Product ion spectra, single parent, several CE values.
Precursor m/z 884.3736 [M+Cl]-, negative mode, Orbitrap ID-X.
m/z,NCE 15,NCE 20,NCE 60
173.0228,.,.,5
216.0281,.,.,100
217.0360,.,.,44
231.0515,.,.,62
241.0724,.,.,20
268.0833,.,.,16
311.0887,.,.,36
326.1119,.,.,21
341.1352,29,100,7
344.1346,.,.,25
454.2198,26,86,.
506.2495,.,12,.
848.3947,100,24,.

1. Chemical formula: C42H51N13O7
2. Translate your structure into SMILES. CCn1nc(C)cc1C(=O)Nc1nc2cc(C(N)=O)cc(OC)c2n1CC=CCn1c(NC(=O)c2cc(C)nn2CC)nc2cc(C(N)=O)cc(OCCCN3CCOCC3)c21
3. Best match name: diABZI STING agonist-1
